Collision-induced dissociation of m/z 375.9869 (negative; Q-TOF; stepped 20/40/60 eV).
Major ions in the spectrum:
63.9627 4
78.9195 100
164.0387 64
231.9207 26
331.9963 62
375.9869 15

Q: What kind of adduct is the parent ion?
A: [M-H]-
Q: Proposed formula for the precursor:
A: C13H15BrNO5S-
Q: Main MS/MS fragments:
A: 331.9963 C12H15BrNO3S-, 231.9207 C7H5BrO2S-, 164.0387 C5H10NO3S-, 78.9195 Br-, 63.9627 O2S-
Q: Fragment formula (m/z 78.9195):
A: Br-
Q: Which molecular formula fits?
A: C13H16BrNO5S
Q: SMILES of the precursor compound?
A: Cc1c(C(=O)O)cc(Br)cc1S(=O)(=O)N1CCOC(C)C1
